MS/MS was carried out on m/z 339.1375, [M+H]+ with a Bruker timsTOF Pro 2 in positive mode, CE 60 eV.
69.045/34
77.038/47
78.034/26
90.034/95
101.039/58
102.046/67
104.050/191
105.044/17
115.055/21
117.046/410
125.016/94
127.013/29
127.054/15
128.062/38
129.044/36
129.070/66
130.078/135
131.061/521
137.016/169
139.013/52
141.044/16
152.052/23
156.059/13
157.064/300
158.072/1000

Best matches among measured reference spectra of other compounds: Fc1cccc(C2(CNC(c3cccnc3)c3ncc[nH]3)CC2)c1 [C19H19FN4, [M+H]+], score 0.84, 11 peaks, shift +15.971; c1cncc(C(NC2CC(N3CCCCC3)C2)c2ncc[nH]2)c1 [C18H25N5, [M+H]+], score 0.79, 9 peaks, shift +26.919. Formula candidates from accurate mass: C19H19ClN4 (+1.2 ppm), C9H17ClF2N10 (+2.4 ppm), C18H23ClO4 (+5.1 ppm), C14H25ClFN2O2P (-7.1 ppm); 66 CHNOPSFCl formulas within 10 ppm. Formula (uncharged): C19H19ClN4. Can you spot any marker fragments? 125.016 = chlorobenzyl; 77.038 = phenyl. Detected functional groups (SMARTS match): secondary amine, benzene ring, pyridine, imidazole, aryl chloride. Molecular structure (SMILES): Clc1ccc(C2(CNC(c3cccnc3)c3ncc[nH]3)CC2)cc1.
